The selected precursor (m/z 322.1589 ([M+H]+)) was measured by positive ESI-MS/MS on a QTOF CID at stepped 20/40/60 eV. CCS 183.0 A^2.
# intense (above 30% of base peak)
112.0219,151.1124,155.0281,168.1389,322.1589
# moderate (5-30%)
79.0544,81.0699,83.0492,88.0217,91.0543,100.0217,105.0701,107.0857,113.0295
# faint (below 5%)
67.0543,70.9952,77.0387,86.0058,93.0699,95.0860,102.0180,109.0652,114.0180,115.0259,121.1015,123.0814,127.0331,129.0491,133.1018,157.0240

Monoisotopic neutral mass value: 321.1511
MolecularFormula: C16H23N3O2S
Structure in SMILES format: C1CCC2(C1)C(NC(=O)NCc1cnc(C)s1)C1CCOC12
